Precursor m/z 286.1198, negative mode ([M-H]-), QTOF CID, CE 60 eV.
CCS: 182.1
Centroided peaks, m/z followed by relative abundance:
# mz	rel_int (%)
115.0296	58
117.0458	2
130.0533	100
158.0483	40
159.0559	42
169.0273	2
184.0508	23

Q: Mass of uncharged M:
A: 287.1270
Q: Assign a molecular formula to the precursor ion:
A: C15H16N3O3-
Q: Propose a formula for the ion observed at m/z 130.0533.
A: C8H6N2-
Q: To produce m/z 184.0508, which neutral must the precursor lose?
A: C5H10O2
Q: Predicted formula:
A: C15H17N3O3
Q: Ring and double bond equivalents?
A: 9
Q: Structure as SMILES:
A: COC1(C)CN(C(=O)c2cnc3nc(C)ccc3c2O)C1
